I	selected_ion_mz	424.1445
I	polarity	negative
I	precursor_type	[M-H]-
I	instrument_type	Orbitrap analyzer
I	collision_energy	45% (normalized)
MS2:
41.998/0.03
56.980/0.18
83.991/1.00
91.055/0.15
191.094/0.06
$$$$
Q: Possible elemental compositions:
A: C21H23N5O3S (-0.9 ppm), C17H25F2NO9 (+4.8 ppm), C13H27F3N3O7P (-4.9 ppm); 84 CHNOPSFCl formulas within 5 ppm
Q: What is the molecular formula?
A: C21H23N5O3S
Q: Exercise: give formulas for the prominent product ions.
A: 191.094 C9H11N4O-, 91.055 C7H7-, 83.991 C3H2NS-
Q: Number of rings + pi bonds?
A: 13
Q: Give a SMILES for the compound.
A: c1ccc(CCn2cc(CC3(C(=O)O)CCN(C(=O)c4cncs4)CC3)nn2)cc1
